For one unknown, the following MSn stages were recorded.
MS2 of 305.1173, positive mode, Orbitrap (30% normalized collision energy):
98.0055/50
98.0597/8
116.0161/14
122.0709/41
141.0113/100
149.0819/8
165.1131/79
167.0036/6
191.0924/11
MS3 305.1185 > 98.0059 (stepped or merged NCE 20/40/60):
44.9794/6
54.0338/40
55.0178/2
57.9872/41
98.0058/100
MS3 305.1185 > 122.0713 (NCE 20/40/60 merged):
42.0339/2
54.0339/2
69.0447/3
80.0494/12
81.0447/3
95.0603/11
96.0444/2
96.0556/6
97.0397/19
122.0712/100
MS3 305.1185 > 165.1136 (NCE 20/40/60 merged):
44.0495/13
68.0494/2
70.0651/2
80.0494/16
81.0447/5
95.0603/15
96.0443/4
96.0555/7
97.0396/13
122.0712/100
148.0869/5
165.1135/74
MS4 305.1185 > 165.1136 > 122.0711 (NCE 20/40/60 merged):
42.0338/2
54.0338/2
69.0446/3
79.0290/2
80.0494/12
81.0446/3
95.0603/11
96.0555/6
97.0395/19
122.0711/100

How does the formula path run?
C13H17N6OS+ -(C9H13N5O)-> C4H4NS+
C13H17N6OS+ -(C7H9N3OS)-> C6H8N3+
C13H17N6OS+ -(C5H4N2OS)-> C8H13N4+ -(C2H5N)-> C6H8N3+
Which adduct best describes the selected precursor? [M+H]+
Which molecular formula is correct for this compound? C13H16N6OS
Translate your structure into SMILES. O=C(NCc1nccs1)N1CCN(c2ncccn2)CC1
